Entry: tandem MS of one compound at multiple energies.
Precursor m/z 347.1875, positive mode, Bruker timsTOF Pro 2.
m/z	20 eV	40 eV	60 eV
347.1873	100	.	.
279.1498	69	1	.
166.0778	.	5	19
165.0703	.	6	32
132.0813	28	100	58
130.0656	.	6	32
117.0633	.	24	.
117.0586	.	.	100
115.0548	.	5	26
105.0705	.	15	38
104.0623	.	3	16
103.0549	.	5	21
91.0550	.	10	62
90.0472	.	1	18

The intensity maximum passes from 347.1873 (C21H23N4O+) at low energy to 117.0586 (C8H7N+) at high energy.
Ionized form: [M+H]+. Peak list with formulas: 279.1498 C18H19N2O+; 132.0813 C9H10N+; 130.0656 C9H8N+; 117.0586 C8H7N+; 115.0548 C9H7+; 105.0705 C8H9+; 104.0623 C8H8+; 103.0549 C8H7+. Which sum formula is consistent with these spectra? C21H22N4O. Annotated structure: NC1CN(C(=O)c2ccc(Cn3ccnc3)cc2)CC1c1ccccc1.
